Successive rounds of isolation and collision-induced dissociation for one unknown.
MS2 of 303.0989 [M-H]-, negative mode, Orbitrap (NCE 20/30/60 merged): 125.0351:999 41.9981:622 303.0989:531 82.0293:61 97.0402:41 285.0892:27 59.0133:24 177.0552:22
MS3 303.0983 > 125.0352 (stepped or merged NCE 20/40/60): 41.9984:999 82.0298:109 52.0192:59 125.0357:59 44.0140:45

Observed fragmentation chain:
C15H15N2O5- -(C10H10O3)-> C5H5N2O2-
Formula: C15H16N2O5
Smiles: COc1cccc(C(CC(=O)O)NC(=O)c2ncoc2C)c1
